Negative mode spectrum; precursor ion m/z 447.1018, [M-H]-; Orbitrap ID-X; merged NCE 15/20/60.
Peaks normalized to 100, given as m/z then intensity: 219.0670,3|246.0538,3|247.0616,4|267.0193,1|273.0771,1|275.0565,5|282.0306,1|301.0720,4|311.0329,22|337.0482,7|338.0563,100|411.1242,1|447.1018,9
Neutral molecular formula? C24H18ClFN4O2
Q: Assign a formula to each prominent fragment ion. 338.0563 C17H11ClN4O2-; 337.0482 C17H10ClN4O2-; 311.0329 C15H8ClN4O2-
What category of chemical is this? Benzodiazines
Proposed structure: C=CC(=O)Nc1ccc2ncnc(Nc3ccc(OCc4cccc(F)c4)c(Cl)c3)c2c1
Name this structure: Allitinib
